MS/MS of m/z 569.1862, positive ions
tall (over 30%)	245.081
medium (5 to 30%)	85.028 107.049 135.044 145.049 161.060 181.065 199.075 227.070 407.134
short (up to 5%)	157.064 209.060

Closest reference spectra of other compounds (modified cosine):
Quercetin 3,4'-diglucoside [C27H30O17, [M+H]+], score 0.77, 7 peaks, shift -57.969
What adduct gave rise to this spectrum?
[M+H]+
Neutral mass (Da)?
568.1792
Possible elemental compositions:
C26H37ClF3O4PS (-0.3 ppm), C26H32O14 (-0.5 ppm), C29H31ClFN4O3P (-3.0 ppm), C25H36ClF3N2O3S2 (-3.3 ppm); 349 CHNOPSFCl formulas within 5 ppm
Elemental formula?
C26H32O14
Major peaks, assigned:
407.134 C20H23O9+, 245.081 C14H13O4+, 135.044 C8H7O2+
Which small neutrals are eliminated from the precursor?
C6H10O5 (an anhydrohexose) to 407.134
Ring/double-bond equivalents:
11
Ontology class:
Phenylpropanoids and polyketides > Stilbenes > Stilbene glycosides
To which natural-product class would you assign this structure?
Shikimates and Phenylpropanoids; Stilbenoids; Monomeric stilbenes
Give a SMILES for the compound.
OCC1OC(Oc2cc(O)cc(C=Cc3ccc(OC4OC(CO)C(O)C(O)C4O)cc3O)c2)C(O)C(O)C1O
Molecule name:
Mulberroside A
MS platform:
Orbitrap ID-X
CE:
stepped or merged NCE 15/20/60
